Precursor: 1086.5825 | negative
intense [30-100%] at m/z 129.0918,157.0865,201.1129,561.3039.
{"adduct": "[M+HCOO]-", "neutral_mass": "1041.5872", "formula": "C53H87NO19", "fragments": "201.1129 C10H17O4-, 157.0865 C8H13O3-, 129.0918 C7H13O2-", "np_class": "Polyketides / Macrolides", "groups": "ester, lactone, ketone, aldehyde, alcohol, methoxy, tertiary amine", "smiles": "C1(C)=CC(COC2OC(C)C(O)C(OC)C2OC)C(CC)OC(=O)CC(OC(C)=O)C(C)C(OC2OC(C)C(OC3CC(C)(O)C(OC(=O)CC(C)C)C(C)O3)C(N(C)C)C2O)C(CC=O)CC(C)C(=O)C=C1", "name": "Tylvalosin", "instrument": "Orbitrap ID-X", "collision_energy": "20% (normalized)"}
